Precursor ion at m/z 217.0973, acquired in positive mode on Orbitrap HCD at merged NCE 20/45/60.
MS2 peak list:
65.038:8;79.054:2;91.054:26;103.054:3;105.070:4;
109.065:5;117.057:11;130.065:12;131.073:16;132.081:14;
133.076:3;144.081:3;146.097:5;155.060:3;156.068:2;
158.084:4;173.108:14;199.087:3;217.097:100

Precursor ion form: [M+H]+
Candidate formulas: C12H12N2O2 (+0.7 ppm), C9H13FN2O3 (-4.6 ppm), C7H13ClN6 (+4.6 ppm); 5 CHNOPSFCl formulas within 5 ppm
Candidate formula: C12H12N2O2
Fragmentation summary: 199.087 C12H11N2O+; 173.108 C11H13N2+; 158.084 C10H10N2+; 91.054 C7H7+
Structure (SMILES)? Cc1cccc(-n2ncc(C(=O)O)c2C)c1
